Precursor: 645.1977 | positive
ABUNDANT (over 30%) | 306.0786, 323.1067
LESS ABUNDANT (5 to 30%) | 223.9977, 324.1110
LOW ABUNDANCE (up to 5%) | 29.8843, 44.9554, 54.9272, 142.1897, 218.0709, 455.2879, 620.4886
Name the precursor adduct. [2M+H]+
Calculate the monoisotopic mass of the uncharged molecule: 322.0963
Top-ranked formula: C13H17F3N2O2S
Which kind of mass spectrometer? Bruker timsTOF Pro 2
CE: 40 eV
CCS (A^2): 244.7
